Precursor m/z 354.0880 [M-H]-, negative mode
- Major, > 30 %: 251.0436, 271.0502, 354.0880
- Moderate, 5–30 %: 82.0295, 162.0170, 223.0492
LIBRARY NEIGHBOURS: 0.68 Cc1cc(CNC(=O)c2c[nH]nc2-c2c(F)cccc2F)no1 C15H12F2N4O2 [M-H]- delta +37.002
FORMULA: C16H13F4N3O2
FRAGMENTS: 271.0502 C12H7F4N2O-, 251.0436 C12H6F3N2O-, 223.0492 C11H6F3N2-, 162.0170 C6H3F3NO-, 82.0295 C4H4NO-
SMILES: C(F)(F)(F)c1ccc(Oc2ccc(NC(=O)C3(N)CC3)cc2F)nc1
INSTRUMENT: Orbitrap ID-X
COLLISION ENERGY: NCE 30
